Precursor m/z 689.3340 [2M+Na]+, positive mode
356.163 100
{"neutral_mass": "333.1722", "formula": "C14H27N3O4S", "smiles": "COC1(C(C)NC(=O)N2CCCN(S(C)(=O)=O)CC2)CCC1", "instrument": "Bruker timsTOF Pro 2", "collision_energy": "60 eV", "ccs": "245.4"}
